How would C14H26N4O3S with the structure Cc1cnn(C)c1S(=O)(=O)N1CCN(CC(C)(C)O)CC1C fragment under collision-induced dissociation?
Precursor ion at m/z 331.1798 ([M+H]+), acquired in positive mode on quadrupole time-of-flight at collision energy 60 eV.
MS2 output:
large, 30-100%	70.0653 [C4H8N+] 98.0841 [C5H10N2+] 98.0967 [C6H12N+] 111.0919 [C6H11N2+] 113.1076 [C6H13N2+] 139.1234 [C8H15N2+]
medium, 5-30%	84.0811 [C5H10N+] 97.0761 [C5H9N2+]
